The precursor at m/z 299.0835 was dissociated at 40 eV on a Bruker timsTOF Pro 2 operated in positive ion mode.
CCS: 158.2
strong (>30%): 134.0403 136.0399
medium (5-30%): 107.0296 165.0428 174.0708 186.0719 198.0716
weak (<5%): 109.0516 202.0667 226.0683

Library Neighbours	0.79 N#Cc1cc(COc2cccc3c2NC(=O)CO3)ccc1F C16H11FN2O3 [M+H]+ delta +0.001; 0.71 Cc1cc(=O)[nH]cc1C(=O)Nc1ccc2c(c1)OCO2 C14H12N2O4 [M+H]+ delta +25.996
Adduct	[M+H]+
Candidate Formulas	C14H16FO4P (-2.7 ppm), C16H11FN2O3 (+2.9 ppm), C11H11F5N2O2 (+7.2 ppm), C16H14ClF3 (+8.8 ppm), C14H11ClN6 (+9.6 ppm); 53 CHNOPSFCl formulas within 10 ppm
Formula	C16H11FN2O3
Precursor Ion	C16H12FN2O3+
Smiles	N#Cc1ccc(F)cc1COc1cccc2c1NC(=O)CO2
